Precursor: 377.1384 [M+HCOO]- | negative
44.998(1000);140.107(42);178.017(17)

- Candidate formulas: C12H26FO7P (+0.5 ppm), C12H26F2N2O2S2 (-0.5 ppm), C17H21ClN4O (-0.6 ppm), C16H25ClO5 (+3.4 ppm); 29 CHNOPSFCl formulas within 5 ppm
- Determine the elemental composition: C17H21ClN4O
- Interpreted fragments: 140.107 C8H14NO-
- Compound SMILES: c1cc2nc(N3CCC(C(=O)NC(C)(C)C)C3)cnc2cc1Cl
- MS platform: Orbitrap ID-X
- Energy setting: 60% (normalized)
